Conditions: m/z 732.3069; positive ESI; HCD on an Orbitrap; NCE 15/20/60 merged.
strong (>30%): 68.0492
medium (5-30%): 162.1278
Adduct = [M+H]+
Formula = C35H46FN5O9S
Fragments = 68.0492 C4H6N+
Smiles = CC(C)(C)OC(=O)NC1CCCCCC=CC2CC2(C(=O)NS(=O)(=O)C2CC2)NC(=O)C2CC(OC(=O)N3Cc4cccc(F)c4C3)CN2C1=O
Name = Danoprevir
